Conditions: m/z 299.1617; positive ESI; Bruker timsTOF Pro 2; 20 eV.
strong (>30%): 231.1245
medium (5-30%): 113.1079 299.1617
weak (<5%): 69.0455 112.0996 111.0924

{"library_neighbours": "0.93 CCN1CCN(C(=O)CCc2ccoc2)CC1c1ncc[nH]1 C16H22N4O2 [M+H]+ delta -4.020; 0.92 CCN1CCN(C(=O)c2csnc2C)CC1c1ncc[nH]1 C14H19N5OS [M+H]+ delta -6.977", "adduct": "[M+H]+", "candidate_formulas": "C7H20ClFN10 (-0.2 ppm), C15H18N6O (+0.7 ppm), C15H23FN2OS (+9.8 ppm); 28 CHNOPSFCl formulas within 10 ppm", "formula": "C15H18N6O", "groups": "amide, tertiary amine, nitrile, piperazine, imidazole", "smiles": "N1(C(=O)c2cc(C#N)c[nH]2)CCN(CC)C(c2ncc[nH]2)C1"}
